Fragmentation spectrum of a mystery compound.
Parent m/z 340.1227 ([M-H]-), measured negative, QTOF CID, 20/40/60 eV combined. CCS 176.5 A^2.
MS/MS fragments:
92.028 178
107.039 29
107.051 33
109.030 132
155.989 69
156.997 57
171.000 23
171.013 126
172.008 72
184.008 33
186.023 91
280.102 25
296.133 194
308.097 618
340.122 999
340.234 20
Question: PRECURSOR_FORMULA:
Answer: C16H22NO5S-
Question: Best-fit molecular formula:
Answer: C16H23NO5S
Question: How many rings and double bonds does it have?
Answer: 6
Question: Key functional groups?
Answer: carboxylic acid; methoxy; sulfonamide; benzene ring; piperidine
Question: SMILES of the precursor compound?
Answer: COc1cccc(S(=O)(=O)N2CCCCC2CCCC(=O)O)c1
